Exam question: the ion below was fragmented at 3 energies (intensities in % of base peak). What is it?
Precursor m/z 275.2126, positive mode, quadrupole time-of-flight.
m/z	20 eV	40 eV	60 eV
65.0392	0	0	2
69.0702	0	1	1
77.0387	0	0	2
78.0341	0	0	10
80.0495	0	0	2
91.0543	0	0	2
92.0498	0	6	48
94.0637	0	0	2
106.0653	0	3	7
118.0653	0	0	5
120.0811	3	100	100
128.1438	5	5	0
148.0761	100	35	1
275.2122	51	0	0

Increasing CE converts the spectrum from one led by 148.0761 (C9H10NO+) to one led by 120.0811 (C8H10N+).
Adduct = [M+H]+
Fragments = 148.0761 C9H10NO+; 120.0811 C8H10N+; 92.0498 C6H6N+; 78.0341 C5H4N+
Formula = C17H26N2O
Smiles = CC(C)C1CCCCN1C(=O)CCCc1ccccn1
Name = 1-[2-(propan-2-yl)piperidin-1-yl]-4-(pyridin-2-yl)butan-1-one
